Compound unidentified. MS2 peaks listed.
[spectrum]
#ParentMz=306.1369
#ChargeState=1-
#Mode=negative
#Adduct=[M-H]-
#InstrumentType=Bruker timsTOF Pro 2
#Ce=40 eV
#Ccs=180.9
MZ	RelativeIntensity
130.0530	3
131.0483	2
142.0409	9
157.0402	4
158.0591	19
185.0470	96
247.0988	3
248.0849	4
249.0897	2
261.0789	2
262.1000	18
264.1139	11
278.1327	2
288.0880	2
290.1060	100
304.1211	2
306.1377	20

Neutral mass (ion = [M-H]-): 306.1369 + 1.0073 = 307.1442 Da.
We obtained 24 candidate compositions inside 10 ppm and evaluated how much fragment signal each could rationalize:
C14H18FN5O2 -0.9 ppm, 98%
C17H17N5O +2.8 ppm, 99%
C9H18F5N5O +3.3 ppm, 95%
C9H21N7O3S +4.9 ppm, 100%
C12H17F4N5 +7.1 ppm, 96%
Fragment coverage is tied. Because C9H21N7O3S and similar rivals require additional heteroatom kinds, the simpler C17H17N5O is chosen (+2.8 ppm; RDBE 12).
Taking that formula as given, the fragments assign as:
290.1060 C16H12N5O-, loss of CH4
248.0849 C15H10N3O-, loss of C2H6N2
185.0470 C9H5N4O-, loss of C8H11N
142.0409 C8H4N3-, loss of C9H12N2O
130.0530 C8H6N2-, loss of C9H10N3O
Assigned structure c1(-c2cccc(NC(=O)c3ccc(N(C)C)cc3)c2)nnc[nH]1; molecular formula C17H17N5O.
